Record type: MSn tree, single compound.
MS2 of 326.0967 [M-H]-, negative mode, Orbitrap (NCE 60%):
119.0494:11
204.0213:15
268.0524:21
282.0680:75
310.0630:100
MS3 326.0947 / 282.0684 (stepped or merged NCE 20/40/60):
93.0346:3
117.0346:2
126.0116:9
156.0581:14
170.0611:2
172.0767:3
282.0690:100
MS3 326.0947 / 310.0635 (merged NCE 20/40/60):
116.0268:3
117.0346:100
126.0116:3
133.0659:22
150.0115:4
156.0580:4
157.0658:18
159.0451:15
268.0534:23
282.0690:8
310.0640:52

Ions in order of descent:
C17H16N3O2S-, minus CH4 gives C16H12N3O2S-
Q: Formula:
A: C17H17N3O2S
Q: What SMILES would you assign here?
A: CC1(C)Cc2c(sc3nc(-c4ccccc4)n(N)c(=O)c23)CO1
